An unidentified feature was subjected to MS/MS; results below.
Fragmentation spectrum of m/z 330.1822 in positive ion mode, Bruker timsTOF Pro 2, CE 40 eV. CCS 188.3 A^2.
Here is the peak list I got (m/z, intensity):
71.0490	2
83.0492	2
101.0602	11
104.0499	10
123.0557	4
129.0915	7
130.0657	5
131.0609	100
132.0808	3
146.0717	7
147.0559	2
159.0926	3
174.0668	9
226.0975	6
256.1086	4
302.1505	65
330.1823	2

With [M+H]+ as the ion type, we get M = 330.1822 - 1.0073 = 329.1749.
Exam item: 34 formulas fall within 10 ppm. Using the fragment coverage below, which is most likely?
C18H23N3O3 +3.0 ppm, 96%
C16H25F2N3S +3.6 ppm, 79%
C12H24N7O2P +6.1 ppm, 95%
C11H20FN9O2 +7.7 ppm, 96%
C13H21F2N7O -8.0 ppm, 57%
Fragment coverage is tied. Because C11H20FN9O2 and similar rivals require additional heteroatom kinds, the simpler C18H23N3O3 is chosen (+3.0 ppm; RDBE 9).
Interpreting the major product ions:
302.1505 C16H20N3O3+, loss of ethylene (C2H4)
174.0668 C9H8N3O+, loss of C9H16O2
146.0717 C8H8N3+, loss of C10H16O3
131.0609 C8H7N2+, loss of C10H17NO3
129.0915 C7H13O2+, loss of C11H11N3O
104.0499 C7H6N+, loss of C11H18N2O3
101.0602 C5H9O2+, loss of C13H15N3O
Spectrum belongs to 4-{1-[5-(4-ethoxyoxan-4-yl)-1,2,4-oxadiazol-3-yl]cyclobutyl}pyridine (C18H23N3O3); structure given as CCOC1(c2nc(C3(c4ccncc4)CCC3)no2)CCOCC1.
